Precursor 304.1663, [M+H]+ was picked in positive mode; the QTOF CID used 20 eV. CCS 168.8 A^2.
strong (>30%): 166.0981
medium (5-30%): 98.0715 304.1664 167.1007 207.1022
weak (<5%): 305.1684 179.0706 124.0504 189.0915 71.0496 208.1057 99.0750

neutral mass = 303.1583
precursor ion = C16H22N3O3+
fragments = 207.1022 C12H15O3+, 166.0981 C8H12N3O+, 98.0715 C4H8N3+
formula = C16H21N3O3
rdbe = 8
groups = amide, benzene ring, pyrazole
smiles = CCOc1ccccc1OCCCC(=O)Nc1ccnn1C
